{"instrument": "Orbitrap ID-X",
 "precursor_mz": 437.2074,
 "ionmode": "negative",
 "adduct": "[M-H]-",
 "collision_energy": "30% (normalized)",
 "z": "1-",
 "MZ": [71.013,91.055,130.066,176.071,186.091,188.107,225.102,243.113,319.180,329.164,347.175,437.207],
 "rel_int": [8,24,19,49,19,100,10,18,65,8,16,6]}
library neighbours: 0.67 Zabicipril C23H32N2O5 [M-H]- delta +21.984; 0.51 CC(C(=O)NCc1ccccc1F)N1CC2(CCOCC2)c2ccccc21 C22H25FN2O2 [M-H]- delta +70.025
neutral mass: 438.2155
candidate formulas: C25H30N2O5 (-1.8 ppm), C16H32FN6O5P (-2.1 ppm), C20H34Cl2F2N4 (+4.1 ppm), C28H32ClFO (+4.8 ppm); 66 CHNOPSFCl formulas within 5 ppm
formula: C25H30N2O5
fragments: 319.180 C21H23N2O-; 188.107 C12H14NO-; 186.091 C12H12NO-; 176.071 C10H10NO2-; 91.055 C7H7-
class: Carboxylic acids and derivatives / Amino acids, peptides, and analogues
name: quinapril
smiles: c12ccccc1CC(C(=O)O)N(C(=O)C(C)NC(CCc1ccccc1)C(=O)OCC)C2
